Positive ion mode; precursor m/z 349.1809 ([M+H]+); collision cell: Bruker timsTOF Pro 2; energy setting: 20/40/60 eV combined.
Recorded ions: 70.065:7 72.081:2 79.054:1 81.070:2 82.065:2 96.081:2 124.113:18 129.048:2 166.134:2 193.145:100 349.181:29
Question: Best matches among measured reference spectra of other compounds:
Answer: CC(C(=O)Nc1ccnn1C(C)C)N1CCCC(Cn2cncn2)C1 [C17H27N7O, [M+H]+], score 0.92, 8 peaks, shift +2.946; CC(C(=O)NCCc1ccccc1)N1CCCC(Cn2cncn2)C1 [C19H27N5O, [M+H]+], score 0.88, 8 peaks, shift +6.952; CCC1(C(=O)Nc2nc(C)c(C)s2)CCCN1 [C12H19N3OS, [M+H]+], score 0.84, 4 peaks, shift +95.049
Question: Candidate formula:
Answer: C16H24N6OS
Question: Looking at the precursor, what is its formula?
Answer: C16H25N6OS+
Question: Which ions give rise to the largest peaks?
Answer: 193.145 C10H17N4+; 124.113 C8H14N+; 70.065 C4H8N+
Question: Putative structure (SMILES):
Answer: Cc1nc(NC(=O)C(C)N2CCCC(Cn3cncn3)C2)sc1C
